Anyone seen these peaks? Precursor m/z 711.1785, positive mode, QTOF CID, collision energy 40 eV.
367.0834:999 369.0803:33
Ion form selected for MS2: [2M+Na]+
From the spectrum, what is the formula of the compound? C15H18ClFN2O4
